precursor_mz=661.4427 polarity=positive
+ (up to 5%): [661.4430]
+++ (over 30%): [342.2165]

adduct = [2M+Na]+
formula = C18H29N3O2
instrument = Bruker timsTOF Pro 2
collision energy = stepped 20/40/60 eV
ccs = 258.9
